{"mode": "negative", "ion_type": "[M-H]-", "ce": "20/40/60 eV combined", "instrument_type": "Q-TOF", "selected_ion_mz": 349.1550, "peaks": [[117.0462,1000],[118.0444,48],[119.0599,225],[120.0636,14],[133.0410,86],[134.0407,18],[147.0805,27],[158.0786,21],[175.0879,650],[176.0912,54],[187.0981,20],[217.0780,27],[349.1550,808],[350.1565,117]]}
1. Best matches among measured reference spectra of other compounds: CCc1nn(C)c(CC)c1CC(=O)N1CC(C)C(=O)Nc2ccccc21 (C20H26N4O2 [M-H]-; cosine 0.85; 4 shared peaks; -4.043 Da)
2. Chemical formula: C21H22N2O3
3. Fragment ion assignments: 175.0879 C10H11N2O-; 133.0410 C7H5N2O-; 119.0599 C7H7N2-; 118.0444 C8H6O-; 117.0462 C7H5N2-
4. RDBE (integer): 12
5. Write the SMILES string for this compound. CC1CN(C(=O)CC2CCOc3ccccc32)c2ccccc2NC1=O
